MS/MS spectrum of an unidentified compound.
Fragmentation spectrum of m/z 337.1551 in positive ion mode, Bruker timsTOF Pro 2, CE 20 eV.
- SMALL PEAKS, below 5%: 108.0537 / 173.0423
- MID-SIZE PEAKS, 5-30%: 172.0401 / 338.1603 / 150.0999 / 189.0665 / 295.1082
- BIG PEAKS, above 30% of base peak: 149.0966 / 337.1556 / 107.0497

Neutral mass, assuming [M+H]+: 337.1551 - 1.0073 = 336.1478 Da.
My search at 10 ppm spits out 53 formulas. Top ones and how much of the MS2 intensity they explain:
C11H22FN6O3P +1.0 ppm, 89%
C20H20N2O3 +1.3 ppm, 94%
C17H21FN2O4 -2.1 ppm, 91%
C15H21ClN6O +3.8 ppm, 88%
C14H21N6O2P +4.4 ppm, 88%
Scoring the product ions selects C20H20N2O3 (mass error +1.3 ppm, RDBE 12).
Proposed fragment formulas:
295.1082 C17H15N2O3+, loss of propene (C3H6)
189.0665 C10H9N2O2+, loss of C10H12O
172.0401 C10H6NO2+, loss of C10H15NO
149.0966 C10H13O+, loss of C10H8N2O2
107.0497 C7H7O+, loss of C13H14N2O2; hydroxybenzyl
Verdict: CCCOc1ccc(CNC(=O)c2c[nH]c(=O)c3ccccc23)cc1 (formula C20H20N2O3).
